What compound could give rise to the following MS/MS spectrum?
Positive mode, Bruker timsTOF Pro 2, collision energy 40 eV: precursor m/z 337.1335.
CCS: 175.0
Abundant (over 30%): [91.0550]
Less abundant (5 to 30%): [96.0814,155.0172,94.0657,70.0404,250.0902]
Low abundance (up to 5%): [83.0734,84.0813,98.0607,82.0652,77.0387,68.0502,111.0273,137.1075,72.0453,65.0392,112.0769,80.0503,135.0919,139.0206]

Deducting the [M+H]+ adduct from the precursor gives 337.1335 - 1.0073 = 336.1262 Da.
Of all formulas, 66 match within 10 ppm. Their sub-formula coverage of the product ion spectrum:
C12H21FN4O4S -1.6 ppm, 100%
C15H20N4O3S +1.8 ppm, 100%
C10H15F3N8O2 -2.3 ppm, 100%
C11H20N4O8 -5.6 ppm, 100%
No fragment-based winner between C15H20N4O3S and C11H20N4O8; C15H20N4O3S is assigned (+1.8 ppm, RDBE 8).
Assign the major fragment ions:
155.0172 C7H7O2S+, loss of C8H14N4O
96.0814 C6H10N+, loss of C9H11N3O3S
94.0657 C6H8N+, loss of C9H13N3O3S
91.0550 C7H7+, loss of C8H14N4O3S
70.0404 C2H4N3+, loss of C13H17NO3S
Final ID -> Cc1ccccc1S(=O)(=O)N1CCCC(O)(Cn2ccnn2)C1 | C15H20N4O3S
